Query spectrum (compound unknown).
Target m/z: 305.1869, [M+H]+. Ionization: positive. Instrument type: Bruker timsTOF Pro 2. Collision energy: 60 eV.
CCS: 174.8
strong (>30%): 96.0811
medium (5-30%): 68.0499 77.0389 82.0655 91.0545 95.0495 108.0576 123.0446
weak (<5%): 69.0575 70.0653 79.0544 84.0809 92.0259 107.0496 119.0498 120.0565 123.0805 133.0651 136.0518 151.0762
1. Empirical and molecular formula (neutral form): C17H24N2O3
2. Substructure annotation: amide; methoxy; tertiary amine; benzene ring; pyrrolidine
3. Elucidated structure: COc1ccc(OCCN2CCCC2C(=O)NC2CC2)cc1
